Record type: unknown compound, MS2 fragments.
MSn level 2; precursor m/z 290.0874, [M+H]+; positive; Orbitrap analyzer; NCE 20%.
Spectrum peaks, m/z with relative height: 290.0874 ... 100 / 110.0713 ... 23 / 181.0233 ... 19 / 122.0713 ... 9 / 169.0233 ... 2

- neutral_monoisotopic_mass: 289.0797
- Assign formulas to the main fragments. 181.0233 C8H6FN2S+; 122.0713 C6H8N3+; 110.0713 C5H8N3+
- Which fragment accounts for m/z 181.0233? C8H6FN2S+
- m/z 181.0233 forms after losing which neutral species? C5H7N3
- Which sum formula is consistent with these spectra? C13H12FN5S
- What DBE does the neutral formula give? 10
- Molecular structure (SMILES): Cc1nc(C2CN(c3nc4cccc(F)c4s3)C2)n[nH]1
